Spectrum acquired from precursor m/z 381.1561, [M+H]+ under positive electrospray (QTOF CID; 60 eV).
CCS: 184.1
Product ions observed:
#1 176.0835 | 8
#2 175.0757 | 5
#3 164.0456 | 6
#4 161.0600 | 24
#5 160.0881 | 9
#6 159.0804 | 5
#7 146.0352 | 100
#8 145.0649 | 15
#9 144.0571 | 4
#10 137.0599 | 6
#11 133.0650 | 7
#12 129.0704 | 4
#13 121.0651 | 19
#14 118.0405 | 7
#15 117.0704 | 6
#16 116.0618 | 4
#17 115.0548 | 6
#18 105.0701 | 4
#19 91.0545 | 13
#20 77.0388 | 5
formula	C20H20N4O4
smiles	COc1ccc(OC)c(C2CCCN2C(=O)c2cc3c(=O)[nH]cnc3cn2)c1
